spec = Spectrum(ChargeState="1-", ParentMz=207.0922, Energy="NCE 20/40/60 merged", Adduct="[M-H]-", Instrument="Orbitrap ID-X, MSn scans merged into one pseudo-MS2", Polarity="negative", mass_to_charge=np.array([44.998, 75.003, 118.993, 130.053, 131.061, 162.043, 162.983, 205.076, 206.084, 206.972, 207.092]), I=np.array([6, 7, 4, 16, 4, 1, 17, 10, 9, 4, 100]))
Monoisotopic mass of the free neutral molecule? 208.1000. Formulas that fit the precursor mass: C6H16N4O2S (+0.4 ppm), C14H12N2 (-2.7 ppm). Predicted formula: C14H12N2. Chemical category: Organoheterocyclic compounds > Benzimidazoles. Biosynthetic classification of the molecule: Alkaloids / Anthranilic acid alkaloids. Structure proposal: c1ccc(Cc2nc3ccccc3[nH]2)cc1. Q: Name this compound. Bendazol. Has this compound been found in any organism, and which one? Illicium verum.
